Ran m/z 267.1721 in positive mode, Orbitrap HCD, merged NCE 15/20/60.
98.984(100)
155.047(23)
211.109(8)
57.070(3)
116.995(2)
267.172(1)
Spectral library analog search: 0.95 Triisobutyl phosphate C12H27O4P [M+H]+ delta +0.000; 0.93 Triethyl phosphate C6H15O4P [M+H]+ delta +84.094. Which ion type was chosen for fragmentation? [M+H]+. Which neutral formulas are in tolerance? C13H27ClO3 (-0.2 ppm), C12H27O4P (+0.5 ppm), C12H19FN6 (-2.6 ppm); 6 CHNOPSFCl formulas within 5 ppm. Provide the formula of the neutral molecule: C12H27O4P. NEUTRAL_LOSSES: C4H8 (butene) to 211.109. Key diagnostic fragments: 57.070 = butyl cation. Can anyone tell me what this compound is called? Tributyl phosphate. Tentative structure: C(CCC)OP(=O)(OCCCC)OCCCC.
